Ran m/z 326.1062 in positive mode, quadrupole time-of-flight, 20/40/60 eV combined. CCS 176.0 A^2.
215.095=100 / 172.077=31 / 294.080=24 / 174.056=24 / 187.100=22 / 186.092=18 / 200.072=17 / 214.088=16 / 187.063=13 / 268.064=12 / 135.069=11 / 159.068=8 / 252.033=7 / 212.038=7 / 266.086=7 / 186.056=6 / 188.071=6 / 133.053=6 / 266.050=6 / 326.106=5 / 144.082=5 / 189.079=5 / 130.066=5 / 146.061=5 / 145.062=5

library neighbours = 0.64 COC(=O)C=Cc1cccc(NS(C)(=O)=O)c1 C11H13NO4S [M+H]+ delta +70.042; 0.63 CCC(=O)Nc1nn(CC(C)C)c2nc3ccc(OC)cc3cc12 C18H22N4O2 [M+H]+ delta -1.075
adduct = [M+H]+
neutral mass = 325.0984
formula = C15H19NO5S
precursor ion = C15H20NO5S+
fragments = 294.080 C14H16NO4S+; 268.064 C12H14NO4S+; 214.088 C13H12NO2+; 200.072 C12H10NO2+; 187.100 C12H13NO+; 186.092 C12H12NO+; 174.056 C10H8NO2+; 172.077 C11H10NO+
smiles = COC(C(=O)N1CCOc2ccc(S(C)(=O)=O)cc21)C1CC1
